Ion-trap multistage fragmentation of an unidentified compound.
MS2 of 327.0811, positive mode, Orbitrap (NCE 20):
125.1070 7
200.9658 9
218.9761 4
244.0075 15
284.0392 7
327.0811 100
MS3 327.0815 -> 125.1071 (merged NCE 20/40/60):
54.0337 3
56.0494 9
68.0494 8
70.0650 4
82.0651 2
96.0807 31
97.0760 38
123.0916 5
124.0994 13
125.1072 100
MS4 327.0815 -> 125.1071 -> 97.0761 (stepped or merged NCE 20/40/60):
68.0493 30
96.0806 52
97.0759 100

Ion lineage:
C13H20BrN4O+ -(C6H7BrN2O)-> C7H13N2+ -(C2H4)-> C5H9N2+
Which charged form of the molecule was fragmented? [M+H]+. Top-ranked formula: C13H19BrN4O. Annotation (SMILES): Cc1c(Br)c(C(=O)N2CCN3CCCC3C2)nn1C.
